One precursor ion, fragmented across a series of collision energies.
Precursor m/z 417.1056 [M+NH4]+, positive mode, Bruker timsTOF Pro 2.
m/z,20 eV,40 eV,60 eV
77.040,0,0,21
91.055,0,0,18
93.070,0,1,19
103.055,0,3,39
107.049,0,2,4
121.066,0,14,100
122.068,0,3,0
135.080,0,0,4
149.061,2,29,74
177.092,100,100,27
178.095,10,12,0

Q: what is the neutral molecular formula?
C18H19ClFNO4S
Structure, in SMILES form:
CCOc1ccc2c(c1)C(NS(=O)(=O)Cc1ccc(Cl)c(F)c1)CCO2
